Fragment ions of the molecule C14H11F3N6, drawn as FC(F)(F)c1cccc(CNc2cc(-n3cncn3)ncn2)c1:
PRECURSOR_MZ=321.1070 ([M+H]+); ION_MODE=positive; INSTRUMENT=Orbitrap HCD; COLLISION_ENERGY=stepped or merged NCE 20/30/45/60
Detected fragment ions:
| m/z | rel. int. | ion |
|---|---|---|
| 321.1065 | 63 | C14H12F3N6+ |
| 301.1007 | 7 | C14H11F2N6+ |
| 294.0963 | 3 |  |
| 159.0415 | 100 | C6H3N6+ |
| 109.0446 | 11 | C7H6F+ |
